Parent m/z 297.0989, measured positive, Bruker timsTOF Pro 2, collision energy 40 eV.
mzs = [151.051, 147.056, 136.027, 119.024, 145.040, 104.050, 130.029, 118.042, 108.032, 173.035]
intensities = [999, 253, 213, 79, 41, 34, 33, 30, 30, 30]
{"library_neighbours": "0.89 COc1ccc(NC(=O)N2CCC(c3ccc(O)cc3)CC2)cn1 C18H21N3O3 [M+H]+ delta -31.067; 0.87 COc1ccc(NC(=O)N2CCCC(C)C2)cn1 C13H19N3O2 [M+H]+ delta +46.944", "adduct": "[M+H]+", "candidate_formulas": "C15H12N4O3 (+2.3 ppm), C12H19ClF2N2S (-3.1 ppm), C9H14F2N4O5 (-5.4 ppm); 40 CHNOPSFCl formulas within 10 ppm", "formula": "C15H12N4O3", "precursor_ion": "C15H13N4O3+", "groups": "amide, methoxy, benzene ring, pyridine", "smiles": "COc1ccc(NC(=O)c2n[nH]c(=O)c3ccccc23)cn1"}
